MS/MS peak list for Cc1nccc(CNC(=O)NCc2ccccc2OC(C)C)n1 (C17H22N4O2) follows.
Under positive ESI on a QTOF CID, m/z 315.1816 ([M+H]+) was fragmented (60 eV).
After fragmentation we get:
(107.0497,1000)
(95.0608,724)
(77.0387,649)
(107.0610,430)
(79.0544,363)
(124.0874,167)
(122.0718,141)
(80.0497,135)
(91.0547,102)
(83.0603,80)
(150.0670,68)
(97.0765,59)
(123.0795,54)
(82.0530,48)
(81.0449,45)
(66.0344,38)
